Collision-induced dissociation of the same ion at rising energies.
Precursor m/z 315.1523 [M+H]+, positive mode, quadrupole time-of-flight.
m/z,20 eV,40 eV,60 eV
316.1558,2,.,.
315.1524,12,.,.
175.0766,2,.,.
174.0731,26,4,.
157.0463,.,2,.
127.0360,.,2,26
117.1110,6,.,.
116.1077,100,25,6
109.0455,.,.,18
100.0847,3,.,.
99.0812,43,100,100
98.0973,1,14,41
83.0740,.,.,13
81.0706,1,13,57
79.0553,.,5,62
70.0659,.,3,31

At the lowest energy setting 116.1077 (C6H14NO+) is the base peak; at the highest, 99.0812 (C6H11O+) is.
{"fragments": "174.0731 C8H10F2NO+, 127.0360 C7H5F2+, 116.1077 C6H14NO+, 99.0812 C6H11O+, 98.0973 C6H12N+, 83.0740 C5H9N+, 81.0706 C6H9+, 70.0659 C4H8N+", "formula": "C15H20F2N2O3", "smiles": "Fc1cc(OCCNC(=O)NC(C)C2CCCO2)ccc1F"}
